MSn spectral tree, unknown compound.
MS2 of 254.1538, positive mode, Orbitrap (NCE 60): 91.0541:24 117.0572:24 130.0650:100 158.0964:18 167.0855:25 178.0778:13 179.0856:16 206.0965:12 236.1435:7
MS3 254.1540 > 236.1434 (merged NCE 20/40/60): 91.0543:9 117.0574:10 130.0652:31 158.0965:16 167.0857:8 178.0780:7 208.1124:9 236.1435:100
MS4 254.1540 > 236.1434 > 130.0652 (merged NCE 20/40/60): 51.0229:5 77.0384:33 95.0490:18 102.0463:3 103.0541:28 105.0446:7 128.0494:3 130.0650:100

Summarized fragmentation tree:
C17H20NO+ -(H2O)-> C17H18N+ -(C8H10)-> C9H8N+
- which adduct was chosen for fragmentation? [M+H]+
- Top-ranked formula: C17H19NO
- What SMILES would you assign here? OC(c1ccccc1)(c1ccccc1)C1CCCN1
